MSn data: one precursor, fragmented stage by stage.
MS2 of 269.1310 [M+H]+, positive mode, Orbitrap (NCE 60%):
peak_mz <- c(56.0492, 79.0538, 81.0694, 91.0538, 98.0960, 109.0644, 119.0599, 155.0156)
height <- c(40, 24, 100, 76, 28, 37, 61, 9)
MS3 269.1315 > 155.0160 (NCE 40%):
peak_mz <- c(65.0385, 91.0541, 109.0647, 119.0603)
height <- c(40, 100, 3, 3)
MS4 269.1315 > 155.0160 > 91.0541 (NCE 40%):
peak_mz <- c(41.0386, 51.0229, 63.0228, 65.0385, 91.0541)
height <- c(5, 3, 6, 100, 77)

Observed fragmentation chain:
C13H21N2O2S+ -(C6H14N2)-> C7H7O2S+ -(O2S)-> C7H7+
formula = C13H20N2O2S
smiles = Cc1ccc(S(=O)(=O)NC2CCCCC2N)cc1
